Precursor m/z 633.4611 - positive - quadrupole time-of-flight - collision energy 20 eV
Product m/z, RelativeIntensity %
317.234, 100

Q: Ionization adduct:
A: [2M+H]+
Q: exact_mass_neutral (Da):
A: 316.2263
Q: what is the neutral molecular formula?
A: C18H28N4O
Q: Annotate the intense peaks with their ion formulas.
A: 317.234 C18H29N4O+
Q: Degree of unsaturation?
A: 7
